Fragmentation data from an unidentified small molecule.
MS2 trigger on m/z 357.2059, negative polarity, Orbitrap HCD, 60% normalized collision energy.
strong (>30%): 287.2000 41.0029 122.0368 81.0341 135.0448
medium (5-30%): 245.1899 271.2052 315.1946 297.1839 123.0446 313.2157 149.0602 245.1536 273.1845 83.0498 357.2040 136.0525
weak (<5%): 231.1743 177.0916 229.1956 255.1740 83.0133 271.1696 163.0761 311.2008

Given [M-H]-, one obtains M = 357.2059 + 1.0073 = 358.2132 Da.
Filtering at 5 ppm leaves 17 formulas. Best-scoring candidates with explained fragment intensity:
C16H31N4O3P -0.6 ppm, 100%
C15H27FN6O3 +0.9 ppm, 99%
C17H31ClN4O2 -1.1 ppm, 98%
C22H30O4 -3.4 ppm, 100%
C18H26N6O2 +4.1 ppm, 97%
Equal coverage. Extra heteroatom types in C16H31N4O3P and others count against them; C22H30O4 stands (-3.4 ppm, RDBE 8).
Diagnostic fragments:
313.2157 C21H29O2-, loss of CO2
231.1743 C16H23O-, loss of C6H6O3
149.0602 C9H9O2-, loss of C13H20O2
136.0525 C8H8O2-, loss of C14H21O2
135.0448 C8H7O2-, loss of C14H22O2
123.0446 C7H7O2-, loss of C15H22O2
122.0368 C7H6O2-, loss of C15H23O2
83.0498 C5H7O-, loss of C17H22O3
81.0341 C5H5O-, loss of C17H24O3
Hence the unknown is Oc1cc(O)cc(CCCCCCCCCCc2cc(O)cc(O)c2)c1, corresponding to C22H30O4.
